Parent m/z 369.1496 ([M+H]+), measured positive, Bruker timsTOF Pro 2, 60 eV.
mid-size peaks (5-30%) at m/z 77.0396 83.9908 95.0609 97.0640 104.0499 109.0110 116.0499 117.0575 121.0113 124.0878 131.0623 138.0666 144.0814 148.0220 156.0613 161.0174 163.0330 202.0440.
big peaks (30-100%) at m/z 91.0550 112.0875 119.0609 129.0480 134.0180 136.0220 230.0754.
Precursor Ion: C18H21N6OS+
Diagnostic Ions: 77.0396 = phenyl
Formula: C18H20N6OS
Groups: amide, thioether, benzene ring, pyrazole
Name: 2-[(5-cyclopropyl-1-phenyl-1H-1,2,4-triazol-3-yl)sulfanyl]-N-(1,3-dimethyl-1H-pyrazol-5-yl)acetamide
Smiles: Cc1cc(NC(=O)CSc2nc(C3CC3)n(-c3ccccc3)n2)n(C)n1
